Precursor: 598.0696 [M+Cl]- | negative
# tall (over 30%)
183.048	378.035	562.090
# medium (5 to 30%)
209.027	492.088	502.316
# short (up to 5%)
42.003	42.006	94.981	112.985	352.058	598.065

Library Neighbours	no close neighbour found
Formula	C25H20F7NO4S
Neutral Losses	ClH (hydrogen chloride) to 562.090
Class	Biphenyls and derivatives
Smiles	c1cc(-c2ccc(C(O)(C(F)(F)F)C(F)(F)F)cc2F)ccc1NC(=O)Cc1ccc(S(=O)(=O)CC)cc1
Instrument	Orbitrap ID-X
Collision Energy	NCE 20%
